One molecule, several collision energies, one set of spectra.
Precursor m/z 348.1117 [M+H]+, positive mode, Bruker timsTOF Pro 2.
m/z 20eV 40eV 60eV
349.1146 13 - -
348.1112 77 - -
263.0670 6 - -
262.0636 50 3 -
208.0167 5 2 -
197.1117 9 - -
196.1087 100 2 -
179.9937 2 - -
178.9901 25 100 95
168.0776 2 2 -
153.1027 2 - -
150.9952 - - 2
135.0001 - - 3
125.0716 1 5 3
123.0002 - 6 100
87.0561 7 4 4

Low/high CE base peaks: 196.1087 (C9H14N3O2+) / 123.0002 (C7H4Cl+).
{"formula": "C17H18ClN3O3", "smiles": "O=C(c1oc2ccccc2c1Cl)N1CCC(N2CCNC2=O)CC1"}
